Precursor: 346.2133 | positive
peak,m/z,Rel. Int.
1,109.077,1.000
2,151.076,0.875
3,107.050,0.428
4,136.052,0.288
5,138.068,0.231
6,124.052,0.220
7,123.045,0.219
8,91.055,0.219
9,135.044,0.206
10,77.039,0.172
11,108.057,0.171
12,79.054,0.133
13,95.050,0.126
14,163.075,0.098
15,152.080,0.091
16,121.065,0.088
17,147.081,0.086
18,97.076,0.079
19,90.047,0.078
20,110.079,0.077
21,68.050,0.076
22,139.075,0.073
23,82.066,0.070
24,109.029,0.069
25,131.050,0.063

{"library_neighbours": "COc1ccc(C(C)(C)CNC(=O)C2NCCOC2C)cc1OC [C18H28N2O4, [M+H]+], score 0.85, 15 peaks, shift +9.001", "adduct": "[M+H]+", "formula": "C19H27N3O3", "smiles": "COc1ccc(C(C)(C)CNC(=O)Cn2nc(C)cc2C)cc1OC", "instrument": "Bruker timsTOF Pro 2", "collision_energy": "60 eV", "ccs": "176.9"}
